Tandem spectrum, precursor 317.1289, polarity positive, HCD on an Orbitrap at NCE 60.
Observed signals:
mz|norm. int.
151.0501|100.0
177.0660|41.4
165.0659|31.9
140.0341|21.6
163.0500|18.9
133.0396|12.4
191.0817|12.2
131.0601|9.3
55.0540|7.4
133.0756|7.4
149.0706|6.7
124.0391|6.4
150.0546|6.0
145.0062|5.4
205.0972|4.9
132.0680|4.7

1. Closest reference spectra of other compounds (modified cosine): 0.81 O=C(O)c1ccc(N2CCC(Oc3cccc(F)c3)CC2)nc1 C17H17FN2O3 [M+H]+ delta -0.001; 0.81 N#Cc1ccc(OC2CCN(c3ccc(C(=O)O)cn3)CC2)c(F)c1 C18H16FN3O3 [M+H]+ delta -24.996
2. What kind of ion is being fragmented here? [M+H]+
3. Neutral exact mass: 316.1223
4. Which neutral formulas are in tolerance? C17H17FN2O3 (-2.2 ppm), C13H26Cl2O4 (+2.6 ppm), C11H22ClFN2O5 (+4.7 ppm); 28 CHNOPSFCl formulas within 5 ppm
5. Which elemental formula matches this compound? C17H17FN2O3
6. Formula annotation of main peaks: 191.0817 C10H11N2O2+; 177.0660 C9H9N2O2+; 165.0659 C8H9N2O2+; 163.0500 C8H7N2O2+; 151.0501 C7H7N2O2+; 133.0396 C7H5N2O+; 131.0601 C8H7N2+; 55.0540 C4H7+
7. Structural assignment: O=C(O)c1ccc(N2CCC(Oc3ccc(F)cc3)CC2)nc1
